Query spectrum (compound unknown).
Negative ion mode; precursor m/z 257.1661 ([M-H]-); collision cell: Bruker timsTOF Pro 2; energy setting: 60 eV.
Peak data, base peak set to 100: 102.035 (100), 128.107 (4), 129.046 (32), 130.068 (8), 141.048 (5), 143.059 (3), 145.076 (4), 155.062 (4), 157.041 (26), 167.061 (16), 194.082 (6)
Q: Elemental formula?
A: C16H22N2O
Q: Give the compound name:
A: 3,3-dimethyl-N-(2-methyl-1H-indol-3-yl)pentanamide
Q: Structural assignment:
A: CCC(C)(C)CC(=O)Nc1c(C)[nH]c2ccccc12
